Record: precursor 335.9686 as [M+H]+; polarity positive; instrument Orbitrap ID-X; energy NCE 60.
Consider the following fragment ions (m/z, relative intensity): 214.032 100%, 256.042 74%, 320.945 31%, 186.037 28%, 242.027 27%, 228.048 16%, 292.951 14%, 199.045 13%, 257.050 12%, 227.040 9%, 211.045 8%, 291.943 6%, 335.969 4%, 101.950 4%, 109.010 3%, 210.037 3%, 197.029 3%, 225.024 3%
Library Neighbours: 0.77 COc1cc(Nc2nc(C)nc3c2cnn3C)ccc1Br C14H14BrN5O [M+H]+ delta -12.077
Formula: C14H10BrNO2S
Fragments: 320.945 C13H8BrNO2S+, 256.042 C14H10NO2S+, 214.032 C12H8NOS+
Smiles: COc1cc(-c2nc3ccccc3s2)cc(Br)c1O
